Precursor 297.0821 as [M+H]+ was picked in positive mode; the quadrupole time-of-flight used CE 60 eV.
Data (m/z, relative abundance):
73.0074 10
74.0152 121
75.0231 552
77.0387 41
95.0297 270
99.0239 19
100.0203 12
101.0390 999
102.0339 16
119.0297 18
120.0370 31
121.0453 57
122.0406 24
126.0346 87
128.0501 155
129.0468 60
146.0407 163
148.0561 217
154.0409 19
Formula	C12H13FN4O2S
Smiles	O=S(=O)(NCc1cn(-c2ccc(F)cc2)nn1)C1CC1
